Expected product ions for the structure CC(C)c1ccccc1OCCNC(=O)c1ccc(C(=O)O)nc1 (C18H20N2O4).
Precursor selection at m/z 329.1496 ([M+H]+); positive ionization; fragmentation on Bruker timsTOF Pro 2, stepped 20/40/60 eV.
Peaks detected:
78.034:33
106.029:53
118.054:34
148.063:46
149.071:80
170.060:33
177.066:30
188.071:23
193.061:54
198.055:26
212.107:23
240.102:33
241.098:65
283.145:67
311.140:49
329.150:100
